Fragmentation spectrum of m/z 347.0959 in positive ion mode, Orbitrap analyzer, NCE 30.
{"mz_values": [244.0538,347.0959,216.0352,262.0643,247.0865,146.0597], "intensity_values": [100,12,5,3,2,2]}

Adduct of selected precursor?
[M+H]+
Neutral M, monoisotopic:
346.0888
Formulas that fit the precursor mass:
C13H21F3O3S2 (+0.6 ppm), C19H14N4OS (-0.6 ppm), C10H14N6O8 (+3.8 ppm), C12H11FN10S (+3.9 ppm); 49 CHNOPSFCl formulas within 5 ppm
Neutral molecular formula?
C19H14N4OS
Assigned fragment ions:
244.0538 C12H10N3OS+
Candidate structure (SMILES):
Cc1c(-c2nnc3n2N=C(c2ccccc2)CS3)oc2ccccc12
